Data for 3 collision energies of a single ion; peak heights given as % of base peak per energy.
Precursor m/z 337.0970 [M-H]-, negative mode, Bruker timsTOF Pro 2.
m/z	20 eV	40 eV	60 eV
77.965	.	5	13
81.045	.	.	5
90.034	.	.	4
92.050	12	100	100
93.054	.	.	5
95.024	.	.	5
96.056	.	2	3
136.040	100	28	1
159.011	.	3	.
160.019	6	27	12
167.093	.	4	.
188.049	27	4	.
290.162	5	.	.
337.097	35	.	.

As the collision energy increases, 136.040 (C7H6NO2-) gives way to 92.050 (C6H6N-) as the dominant ion.
{"fragments": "188.049 C6H10N3O2S-; 160.019 C4H6N3O2S-; 136.040 C7H6NO2-; 92.050 C6H6N-; 77.965 NO2S-", "formula": "C14H18N4O4S", "smiles": "CCn1cc(S(=O)(=O)NCCc2cccc(C(=O)O)n2)nc1C"}
